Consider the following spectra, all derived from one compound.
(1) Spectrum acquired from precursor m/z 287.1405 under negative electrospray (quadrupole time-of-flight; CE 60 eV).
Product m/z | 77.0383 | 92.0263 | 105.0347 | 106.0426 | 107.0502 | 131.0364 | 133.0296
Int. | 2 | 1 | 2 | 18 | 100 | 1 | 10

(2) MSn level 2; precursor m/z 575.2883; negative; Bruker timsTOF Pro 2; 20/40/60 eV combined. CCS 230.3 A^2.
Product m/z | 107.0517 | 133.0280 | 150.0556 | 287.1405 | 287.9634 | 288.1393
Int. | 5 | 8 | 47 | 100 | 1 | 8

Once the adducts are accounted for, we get 288.1478 from 287.1405 as [M-H]-, 288.1478 from 575.2883 as [2M-H]-.
1. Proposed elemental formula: C16H20N2O3
2. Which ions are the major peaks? from the [M-H]- precursor, 133.0296 C8H5O2-; 107.0502 C7H7O-; 106.0426 C7H6O-
3. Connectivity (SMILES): C1C(=O)N(C2CC2C)CC1NC(=O)Cc1ccccc1O
